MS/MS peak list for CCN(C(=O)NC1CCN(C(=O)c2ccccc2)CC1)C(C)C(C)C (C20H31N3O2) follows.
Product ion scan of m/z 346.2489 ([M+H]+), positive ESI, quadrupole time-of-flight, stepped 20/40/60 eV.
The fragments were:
|mz|I(rel)|
|---:|---:|
|71.086|28|
|77.040|26|
|105.034|100|
|116.144|38|
|142.123|32|
|205.134|53|
|231.114|80|
|346.250|27|
Collision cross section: 184.2
